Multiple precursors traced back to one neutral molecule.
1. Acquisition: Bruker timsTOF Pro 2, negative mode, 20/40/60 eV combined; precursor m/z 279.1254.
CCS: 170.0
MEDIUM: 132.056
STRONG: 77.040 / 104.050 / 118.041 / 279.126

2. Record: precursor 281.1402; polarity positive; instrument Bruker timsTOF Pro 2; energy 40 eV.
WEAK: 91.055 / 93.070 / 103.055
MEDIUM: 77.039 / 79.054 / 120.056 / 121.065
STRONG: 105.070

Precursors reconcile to 280.1327 from 279.1254 as [M-H]-; 280.1329 from 281.1402 as [M+H]+.
Elemental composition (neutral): C16H16N4O. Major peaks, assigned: from the [M+H]+ precursor, 120.056 C6H6N3+, 105.070 C8H9+, 103.055 C8H7+, 79.054 C6H7+, 77.039 C6H5+. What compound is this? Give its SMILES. Cc1ccc(CNC(=O)Cn2nnc3ccccc32)cc1.
